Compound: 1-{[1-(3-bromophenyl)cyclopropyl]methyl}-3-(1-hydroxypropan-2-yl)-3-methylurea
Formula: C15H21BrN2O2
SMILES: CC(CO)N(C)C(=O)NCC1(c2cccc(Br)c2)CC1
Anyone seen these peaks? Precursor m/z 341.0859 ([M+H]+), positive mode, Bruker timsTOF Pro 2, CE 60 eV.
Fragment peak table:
high: 90.0926 [C4H12NO+] 129.0707 [C10H9+] 130.0791 [C10H10+]
mid: 72.0827 [C4H10N+] 90.0472 91.0551 102.0471 115.0554 [C9H7+] 115.0598 127.0546 [C10H7+] 128.0634 [C10H8+] 158.0597 168.9655 [C7H6Br+] 180.9646 [C8H6Br+]
low: 89.0384 128.0599 [C5H8N2O2+]
Collision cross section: 166.7
